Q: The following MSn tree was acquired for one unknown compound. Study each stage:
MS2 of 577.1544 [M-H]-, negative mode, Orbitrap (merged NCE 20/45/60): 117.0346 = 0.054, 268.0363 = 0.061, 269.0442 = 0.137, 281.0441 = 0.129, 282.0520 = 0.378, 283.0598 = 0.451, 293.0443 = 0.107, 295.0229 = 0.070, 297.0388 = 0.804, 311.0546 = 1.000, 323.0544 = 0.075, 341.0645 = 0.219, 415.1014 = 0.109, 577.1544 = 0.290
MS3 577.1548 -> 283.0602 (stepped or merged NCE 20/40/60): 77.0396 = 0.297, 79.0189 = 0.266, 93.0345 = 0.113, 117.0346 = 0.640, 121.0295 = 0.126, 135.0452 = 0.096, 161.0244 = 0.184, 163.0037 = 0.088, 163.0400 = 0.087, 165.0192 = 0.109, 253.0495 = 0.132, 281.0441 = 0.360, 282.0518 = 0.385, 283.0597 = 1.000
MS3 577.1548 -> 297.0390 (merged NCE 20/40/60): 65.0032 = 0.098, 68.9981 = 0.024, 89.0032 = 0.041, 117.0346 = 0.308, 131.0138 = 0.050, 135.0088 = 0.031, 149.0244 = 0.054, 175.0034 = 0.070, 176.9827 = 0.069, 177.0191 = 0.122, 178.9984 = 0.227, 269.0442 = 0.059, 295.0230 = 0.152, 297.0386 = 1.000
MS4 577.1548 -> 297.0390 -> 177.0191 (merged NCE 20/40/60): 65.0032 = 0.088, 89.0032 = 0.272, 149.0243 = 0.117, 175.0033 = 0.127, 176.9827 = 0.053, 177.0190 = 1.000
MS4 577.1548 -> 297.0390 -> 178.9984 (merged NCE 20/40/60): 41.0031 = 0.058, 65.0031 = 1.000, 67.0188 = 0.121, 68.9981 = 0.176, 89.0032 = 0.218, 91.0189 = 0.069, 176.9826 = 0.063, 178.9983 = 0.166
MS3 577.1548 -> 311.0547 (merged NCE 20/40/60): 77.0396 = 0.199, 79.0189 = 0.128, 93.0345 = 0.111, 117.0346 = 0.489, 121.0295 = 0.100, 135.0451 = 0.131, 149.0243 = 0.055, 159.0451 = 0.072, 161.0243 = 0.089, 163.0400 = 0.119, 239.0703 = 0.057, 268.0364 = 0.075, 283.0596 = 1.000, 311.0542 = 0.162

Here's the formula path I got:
C27H29O14- -(C11H18O9)-> C16H11O5-
C27H29O14- -(C11H20O8)-> C16H9O6-
C27H29O14- -(C10H18O8)-> C17H11O6-
1. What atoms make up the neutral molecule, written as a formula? C27H30O14
2. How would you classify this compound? Flavonoids / Flavonoid glycosides
3. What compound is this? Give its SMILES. O1C(CO)C(O)C(O)C(O)C1c1c(OC2OC(C)C(O)C(O)C2O)cc(O)c2c(=O)cc(-c3ccc(O)cc3)oc12
